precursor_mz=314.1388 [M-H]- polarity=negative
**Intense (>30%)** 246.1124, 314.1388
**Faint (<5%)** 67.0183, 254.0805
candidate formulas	C19H22FNS (+1.2 ppm), C16H23F2NOS (-2.4 ppm), C18H21NO4 (-3.1 ppm), C10H23ClFN5O3 (-4.0 ppm); 17 CHNOPSFCl formulas within 5 ppm
formula	C18H21NO4
smiles	CC1=C(C(=O)OC(C)C)C(c2ccco2)C2=C(CCCC2=O)N1
name	propan-2-yl 4-(furan-2-yl)-2-methyl-5-oxo-1,4,5,6,7,8-hexahydroquinoline-3-carboxylate
instrument	Orbitrap ID-X
collision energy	20% (normalized)
